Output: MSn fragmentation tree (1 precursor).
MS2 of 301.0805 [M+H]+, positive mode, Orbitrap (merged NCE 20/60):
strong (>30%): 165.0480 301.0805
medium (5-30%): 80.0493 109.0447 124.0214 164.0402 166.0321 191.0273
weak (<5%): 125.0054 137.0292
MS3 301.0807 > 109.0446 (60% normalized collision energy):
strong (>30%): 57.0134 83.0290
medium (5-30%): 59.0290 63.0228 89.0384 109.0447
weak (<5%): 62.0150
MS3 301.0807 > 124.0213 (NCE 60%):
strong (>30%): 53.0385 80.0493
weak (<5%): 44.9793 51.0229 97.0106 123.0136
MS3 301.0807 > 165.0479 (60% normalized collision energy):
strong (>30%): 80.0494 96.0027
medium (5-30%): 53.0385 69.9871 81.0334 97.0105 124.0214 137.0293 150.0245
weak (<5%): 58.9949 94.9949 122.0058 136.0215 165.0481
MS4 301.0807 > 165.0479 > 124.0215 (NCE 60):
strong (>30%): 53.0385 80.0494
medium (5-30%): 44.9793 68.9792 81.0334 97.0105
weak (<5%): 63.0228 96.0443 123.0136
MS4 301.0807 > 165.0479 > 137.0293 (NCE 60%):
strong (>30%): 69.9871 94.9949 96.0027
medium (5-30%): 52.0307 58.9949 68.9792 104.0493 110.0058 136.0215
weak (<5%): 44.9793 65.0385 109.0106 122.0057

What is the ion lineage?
C16H14FN2OS+ -(C9H8N2OS)-> C7H6F+
C16H14FN2OS+ -(C8H5FO)-> C8H9N2S+ -(C2H3N)-> C6H6NS+
C16H14FN2OS+ -(C8H5FO)-> C8H9N2S+ -(CH2N)-> C7H7NS+
{"formula": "C16H13FN2OS", "smiles": "Cc1nc2ccc(NC(=O)Cc3ccc(F)cc3)cc2s1"}
